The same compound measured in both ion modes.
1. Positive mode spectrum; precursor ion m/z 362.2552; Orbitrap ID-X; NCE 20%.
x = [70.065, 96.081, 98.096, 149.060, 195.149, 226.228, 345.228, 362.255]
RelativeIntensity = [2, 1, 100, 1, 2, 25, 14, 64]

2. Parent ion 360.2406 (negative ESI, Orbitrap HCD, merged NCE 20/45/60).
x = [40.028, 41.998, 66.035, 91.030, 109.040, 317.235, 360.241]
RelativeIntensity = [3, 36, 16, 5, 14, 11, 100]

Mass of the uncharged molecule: 361.2479 from 362.2552 as [M+H]+, 361.2479 from 360.2406 as [M-H]-.
Formula: C19H31N5O2
Fragments: from the [M-H]- precursor, 317.235 C18H29N4O-, 109.040 C5H5N2O-, 91.030 C5H3N2-, 66.035 C4H4N-, 41.998 CNO-
Smiles: c1cc(C(N)=O)[nH]c1C(=O)NCCC1CCN(C2CCN(C)CC2)CC1
